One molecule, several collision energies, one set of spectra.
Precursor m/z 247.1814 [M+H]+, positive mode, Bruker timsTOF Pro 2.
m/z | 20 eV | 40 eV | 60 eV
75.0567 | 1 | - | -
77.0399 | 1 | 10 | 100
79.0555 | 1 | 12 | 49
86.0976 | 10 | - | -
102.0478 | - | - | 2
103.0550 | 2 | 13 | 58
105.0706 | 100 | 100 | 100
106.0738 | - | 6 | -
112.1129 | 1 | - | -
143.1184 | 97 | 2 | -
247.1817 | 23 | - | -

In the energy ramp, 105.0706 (C8H9+) starts as the base peak and 77.0399 (C6H5+) ends as it.
- what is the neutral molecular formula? C15H22N2O
- Record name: 1-(cyclobutylmethyl)-3-methyl-1-(1-phenylethyl)urea
- Suggested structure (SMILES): CNC(=O)N(CC1CCC1)C(C)c1ccccc1
